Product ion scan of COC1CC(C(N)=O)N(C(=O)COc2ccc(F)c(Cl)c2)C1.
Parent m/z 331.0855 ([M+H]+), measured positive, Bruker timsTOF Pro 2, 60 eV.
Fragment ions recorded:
strong (>30%): 128.990 95.030 156.997
medium (5-30%): 131.006 108.985 159.002 111.000 80.050
CCS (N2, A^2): 237.5
